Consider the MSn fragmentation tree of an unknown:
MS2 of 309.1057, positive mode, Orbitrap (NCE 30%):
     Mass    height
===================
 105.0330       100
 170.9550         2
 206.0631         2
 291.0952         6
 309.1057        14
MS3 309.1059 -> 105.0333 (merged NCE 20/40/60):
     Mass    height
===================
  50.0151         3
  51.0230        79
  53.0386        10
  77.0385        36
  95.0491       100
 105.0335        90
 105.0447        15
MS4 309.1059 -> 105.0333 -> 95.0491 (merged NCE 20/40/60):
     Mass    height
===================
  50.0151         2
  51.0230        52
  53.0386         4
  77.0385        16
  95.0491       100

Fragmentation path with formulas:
C18H17N2OS+ -(C11H12N2S)-> C7H5O+
adduct: [M+H]+
formula: C18H16N2OS
smiles: c1(C)cc(C)ccc1-c1csc(NC(=O)c2ccccc2)n1
name: INH1
